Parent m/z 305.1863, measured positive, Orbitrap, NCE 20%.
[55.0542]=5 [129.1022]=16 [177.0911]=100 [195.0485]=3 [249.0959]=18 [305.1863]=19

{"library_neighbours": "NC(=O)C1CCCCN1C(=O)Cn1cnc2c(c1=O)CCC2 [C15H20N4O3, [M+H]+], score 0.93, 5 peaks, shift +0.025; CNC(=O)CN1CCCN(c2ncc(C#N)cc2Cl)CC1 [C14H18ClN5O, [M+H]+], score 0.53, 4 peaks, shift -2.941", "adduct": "[M+H]+", "neutral_mass": "304.1787", "candidate_formulas": "C17H24N2O3 (+1.1 ppm), C15H26F2N2S (+1.8 ppm), C11H25N6O2P (+4.5 ppm), C16H29ClO3 (-4.9 ppm); 8 CHNOPSFCl formulas within 5 ppm", "formula": "C17H24N2O3", "fragments": "177.0911 C11H13O2+; 129.1022 C6H13N2O+; 55.0542 C4H7+", "smiles": "CCC(NC(=O)C1CCCNC1)c1ccc2c(c1)OCCO2"}
